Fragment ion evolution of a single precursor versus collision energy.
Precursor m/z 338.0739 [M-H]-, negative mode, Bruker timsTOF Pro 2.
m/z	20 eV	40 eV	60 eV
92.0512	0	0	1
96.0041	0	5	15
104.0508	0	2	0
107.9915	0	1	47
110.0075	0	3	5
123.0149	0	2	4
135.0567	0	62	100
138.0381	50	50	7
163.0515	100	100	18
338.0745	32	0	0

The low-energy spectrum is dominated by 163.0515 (C8H7N2O2-), the high-energy spectrum by 135.0567 (C7H7N2O-).
Fragments: 163.0515 C8H7N2O2-; 138.0381 C7H8NS-; 135.0567 C7H7N2O-; 107.9915 C5H2NS-; 96.0041 C5H4S-
Formula: C15H18ClN3O2S
Name: N-[(5-chlorothiophen-2-yl)methyl]-2-(2,4-dimethyl-6-oxo-1,6-dihydropyrimidin-5-yl)-N-ethylacetamide
Smiles: C(=O)(Cc1c(C)nc(C)[nH]c1=O)N(CC)Cc1ccc(Cl)s1
